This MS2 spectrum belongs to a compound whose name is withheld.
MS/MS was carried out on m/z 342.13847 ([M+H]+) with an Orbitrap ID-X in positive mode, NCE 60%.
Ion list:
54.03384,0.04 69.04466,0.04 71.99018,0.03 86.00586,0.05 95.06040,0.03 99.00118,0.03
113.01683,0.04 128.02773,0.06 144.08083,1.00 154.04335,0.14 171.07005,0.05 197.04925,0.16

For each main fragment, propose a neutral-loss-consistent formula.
197.04925 C7H9N4OS+; 171.07005 C6H11N4S+; 154.04335 C6H8N3S+; 144.08083 C10H10N+; 128.02773 C4H6N3S+
Top-ranked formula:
C17H19N5OS
In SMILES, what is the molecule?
c12ccccc1n(C)cc2CC(=O)NC1CN(c2nnc(C)s2)C1
Compound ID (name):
N-[1-(5-methyl-1,3,4-thiadiazol-2-yl)azetidin-3-yl]-2-(1-methyl-1H-indol-3-yl)acetamide
